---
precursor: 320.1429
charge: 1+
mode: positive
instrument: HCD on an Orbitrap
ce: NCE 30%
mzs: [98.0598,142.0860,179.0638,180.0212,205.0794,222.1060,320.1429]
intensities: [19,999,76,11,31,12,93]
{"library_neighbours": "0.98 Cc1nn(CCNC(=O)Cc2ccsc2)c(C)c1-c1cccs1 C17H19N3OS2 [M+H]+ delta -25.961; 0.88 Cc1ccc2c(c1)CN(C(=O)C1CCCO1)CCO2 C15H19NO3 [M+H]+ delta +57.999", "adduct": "[M+H]+", "candidate_formulas": "C16H21N3O2S (+0.6 ppm), C11H24F2NO5P (-1.2 ppm), C11H24F3N3S2 (-2.4 ppm), C13H22FN3O3S (-3.0 ppm), C11H16F3N7O (-3.8 ppm); 21 CHNOPSFCl formulas within 5 ppm", "formula": "C16H21N3O2S", "fragments": "205.0794 C11H13N2S+; 179.0638 C9H11N2S+; 142.0860 C7H12NO2+", "rdbe": "8", "groups": "amide; thiophene; pyrazole", "smiles": "Cc1nn(CCNC(=O)C2CCOC2)c(C)c1-c1cccs1"}
